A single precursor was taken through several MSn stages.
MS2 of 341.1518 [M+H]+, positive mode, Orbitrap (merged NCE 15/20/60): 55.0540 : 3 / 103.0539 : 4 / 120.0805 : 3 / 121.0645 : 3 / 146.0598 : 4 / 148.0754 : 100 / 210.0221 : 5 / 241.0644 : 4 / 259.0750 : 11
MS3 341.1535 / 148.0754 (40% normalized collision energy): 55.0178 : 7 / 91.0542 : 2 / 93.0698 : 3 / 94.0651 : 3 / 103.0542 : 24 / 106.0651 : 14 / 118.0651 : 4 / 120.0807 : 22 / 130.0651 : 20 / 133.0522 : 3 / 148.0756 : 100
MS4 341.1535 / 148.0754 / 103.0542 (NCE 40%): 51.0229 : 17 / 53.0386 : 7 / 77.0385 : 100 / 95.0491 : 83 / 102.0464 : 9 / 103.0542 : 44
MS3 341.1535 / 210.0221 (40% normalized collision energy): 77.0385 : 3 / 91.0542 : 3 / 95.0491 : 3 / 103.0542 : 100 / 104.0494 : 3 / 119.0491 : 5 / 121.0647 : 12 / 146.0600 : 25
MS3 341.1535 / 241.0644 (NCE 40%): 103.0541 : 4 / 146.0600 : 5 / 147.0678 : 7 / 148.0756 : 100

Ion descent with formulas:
C16H25N2O4S+, minus C7H15NO3S gives C9H10NO+, minus CH3NO gives C8H7+
C16H25N2O4S+, minus C7H17NO gives C9H8NO3S+
C16H25N2O4S+, minus C6H12O gives C10H13N2O3S+
Provide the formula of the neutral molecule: C16H24N2O4S. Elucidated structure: CN(C1CCCCC1)S(=O)(=O)Nc1cccc(CCC(=O)O)c1.
